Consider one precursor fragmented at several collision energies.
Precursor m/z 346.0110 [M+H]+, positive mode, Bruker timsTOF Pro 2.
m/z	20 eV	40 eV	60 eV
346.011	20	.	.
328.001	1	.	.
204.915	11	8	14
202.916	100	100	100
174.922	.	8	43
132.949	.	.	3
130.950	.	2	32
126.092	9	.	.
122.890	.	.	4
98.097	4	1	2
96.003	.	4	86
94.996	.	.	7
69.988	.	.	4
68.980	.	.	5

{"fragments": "202.916 C6H4BrOS+; 174.922 C5H4BrS+; 96.003 C5H4S+", "formula": "C13H16BrNO3S", "smiles": "Cc1cc(C(=O)N2CC(C(=O)O)CCC2C)c(Br)s1"}
